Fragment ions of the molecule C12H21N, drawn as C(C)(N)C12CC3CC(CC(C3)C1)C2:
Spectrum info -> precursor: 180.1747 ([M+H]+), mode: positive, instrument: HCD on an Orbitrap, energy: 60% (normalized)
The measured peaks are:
```
41.0385; 5
55.0541; 17
67.0540; 34
69.0696; 12
79.0540; 62
81.0697; 100
83.0853; 7
91.0540; 14
93.0697; 69
95.0853; 33
105.0697; 5
107.0853; 59
121.1011; 33
135.1168; 23
163.1483; 45
```
